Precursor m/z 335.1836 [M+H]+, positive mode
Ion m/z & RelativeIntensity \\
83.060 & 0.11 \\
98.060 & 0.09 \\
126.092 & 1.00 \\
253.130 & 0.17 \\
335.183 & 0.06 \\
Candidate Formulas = C14H27ClN4O3 (-2.5 ppm), C15H22N6O3 (+2.9 ppm), C15H30N2O2S2 (+4.3 ppm), C13H19FN10 (-4.5 ppm), C12H23F5N4O (-8.6 ppm); 35 CHNOPSFCl formulas within 10 ppm
Formula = C15H22N6O3
Fragments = 253.130 C11H17N4O3+, 126.092 C7H12NO+, 83.060 C4H7N2+
Smiles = C1(c2nccn2C)C(CNC(=O)c2nonc2C)OCCN1CC
Instrument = Bruker timsTOF Pro 2
Collision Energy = 20/40/60 eV combined
Ccs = 176.5
